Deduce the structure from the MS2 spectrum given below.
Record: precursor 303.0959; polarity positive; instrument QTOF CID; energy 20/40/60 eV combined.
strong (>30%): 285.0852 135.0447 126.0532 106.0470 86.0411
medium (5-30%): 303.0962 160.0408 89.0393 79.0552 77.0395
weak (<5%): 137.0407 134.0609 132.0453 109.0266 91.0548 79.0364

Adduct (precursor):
[M+H]+
Observed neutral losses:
H2O (water) to 285.0852
Identify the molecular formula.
C13H13F3N2O3
Q: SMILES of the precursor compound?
O=C(NCc1cccc(C(=O)O)c1)NC1CC1C(F)(F)F
